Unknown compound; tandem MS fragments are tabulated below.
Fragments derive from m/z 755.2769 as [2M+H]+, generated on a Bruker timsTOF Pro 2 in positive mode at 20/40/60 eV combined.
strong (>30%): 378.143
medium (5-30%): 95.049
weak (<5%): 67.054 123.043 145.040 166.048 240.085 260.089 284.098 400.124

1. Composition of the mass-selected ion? C38H37F6N6O4+
2. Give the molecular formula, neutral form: C19H18F3N3O2
3. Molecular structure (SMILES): C(=O)(C#CC(C)C)N1CCC(c2nc(-c3ccccc3)no2)(C(F)(F)F)C1
